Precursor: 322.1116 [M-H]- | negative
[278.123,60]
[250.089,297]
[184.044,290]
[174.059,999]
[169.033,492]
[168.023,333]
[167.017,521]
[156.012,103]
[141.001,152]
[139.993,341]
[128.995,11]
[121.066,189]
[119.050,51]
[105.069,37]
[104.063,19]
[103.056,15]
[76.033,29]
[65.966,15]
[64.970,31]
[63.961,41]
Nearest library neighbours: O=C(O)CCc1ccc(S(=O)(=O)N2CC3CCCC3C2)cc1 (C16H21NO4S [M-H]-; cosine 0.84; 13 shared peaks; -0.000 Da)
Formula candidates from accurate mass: C16H21NO4S (-0.8 ppm), C13H19F2NO6 (+2.6 ppm), C12H14F5N5 (+6.0 ppm), C12H23ClN3O3P (+7.2 ppm); 44 CHNOPSFCl formulas within 10 ppm
What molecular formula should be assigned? C16H21NO4S
Peak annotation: 184.044 C8H10NO2S-; 174.059 C7H12NO2S-; 169.033 C8H9O2S-; 167.017 C8H7O2S-; 139.993 C6H4O2S-
Translate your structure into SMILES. CC1=C(C)CN(S(=O)(=O)c2ccc(CCC(=O)O)cc2)CC1
Instrument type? Bruker timsTOF Pro 2
CE: 40 eV
Collision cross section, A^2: 191.3
